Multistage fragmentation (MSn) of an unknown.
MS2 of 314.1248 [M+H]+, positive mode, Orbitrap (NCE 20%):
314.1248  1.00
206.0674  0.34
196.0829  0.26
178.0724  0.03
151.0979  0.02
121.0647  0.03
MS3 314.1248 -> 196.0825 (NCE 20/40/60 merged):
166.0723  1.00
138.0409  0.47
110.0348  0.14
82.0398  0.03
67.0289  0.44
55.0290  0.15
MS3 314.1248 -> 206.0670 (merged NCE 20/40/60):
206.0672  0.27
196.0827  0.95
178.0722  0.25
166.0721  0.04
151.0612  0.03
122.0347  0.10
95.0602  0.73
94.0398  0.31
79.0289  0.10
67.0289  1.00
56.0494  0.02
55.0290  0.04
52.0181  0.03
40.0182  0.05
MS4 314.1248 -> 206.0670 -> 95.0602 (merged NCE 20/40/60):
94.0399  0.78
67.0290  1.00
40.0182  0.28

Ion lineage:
C15H16N5O3+ -(C7H8O)-> C8H8N5O2+
FORMULA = C15H15N5O3
SMILES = CCn1nnc2c(=O)n(CC(=O)c3ccc(OC)cc3)cnc21
